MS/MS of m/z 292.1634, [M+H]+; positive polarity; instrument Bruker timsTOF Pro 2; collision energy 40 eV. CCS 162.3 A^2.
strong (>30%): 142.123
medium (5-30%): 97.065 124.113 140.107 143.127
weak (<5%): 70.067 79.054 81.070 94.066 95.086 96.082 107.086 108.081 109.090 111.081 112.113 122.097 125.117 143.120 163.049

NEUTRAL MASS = 291.1558
PRECURSOR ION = C13H21F3N3O+
FRAGMENTS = 142.123 C8H16NO+, 124.113 C8H14N+, 97.065 C6H9O+
FORMULA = C13H20F3N3O
RDBE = 4
GROUPS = alcohol, tertiary amine, piperidine, imidazole, trifluoromethyl
NAME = 1-(1-{[1-(2,2,2-trifluoroethyl)-1H-imidazol-2-yl]methyl}piperidin-4-yl)ethan-1-ol
SMILES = CC(O)C1CCN(Cc2nccn2CC(F)(F)F)CC1
